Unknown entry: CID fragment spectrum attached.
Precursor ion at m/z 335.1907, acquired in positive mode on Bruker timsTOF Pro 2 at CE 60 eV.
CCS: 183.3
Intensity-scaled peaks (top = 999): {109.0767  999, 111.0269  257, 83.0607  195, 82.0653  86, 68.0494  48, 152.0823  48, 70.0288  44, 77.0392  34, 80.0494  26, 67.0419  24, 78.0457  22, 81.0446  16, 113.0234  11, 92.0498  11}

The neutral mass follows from [M+H]+ as 335.1907 - 1.0073 = 334.1834 Da.
The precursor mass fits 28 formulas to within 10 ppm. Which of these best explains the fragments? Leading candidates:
C17H26N4OS +2.1 ppm, 99%
C14H24F2N4O3 +5.3 ppm, 100%
C14H22N8O2 -9.4 ppm, 100%
The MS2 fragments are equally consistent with C17H26N4OS and with C14H22N8O2; C17H26N4OS is the formula (+2.1 ppm, RDBE 7).
Going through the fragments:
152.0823 C7H10N3O+, loss of C10H17NS
111.0269 C6H7S+, loss of C11H20N4O
109.0767 C6H9N2+, loss of C11H18N2OS
83.0607 C4H7N2+, loss of C13H20N2OS
70.0288 C3H4NO+, loss of C14H23N3S
Solution: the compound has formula C17H26N4OS and SMILES Cc1ccc(CNC(=O)NC(C)c2cn(C(C)(C)C)nc2C)s1.
